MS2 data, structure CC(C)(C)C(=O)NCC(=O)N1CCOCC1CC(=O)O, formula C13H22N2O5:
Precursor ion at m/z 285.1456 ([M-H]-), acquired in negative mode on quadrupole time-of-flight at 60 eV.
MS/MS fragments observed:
81.0104 (16), 96.0831 (35), 98.0124 (42), 100.0777 (31), 101.0600 (17), 107.0244 (11), 114.0935 (33), 121.0787 (9), 123.0943 (27), 138.0797 (45), 140.0722 (100), 156.1016 (18)
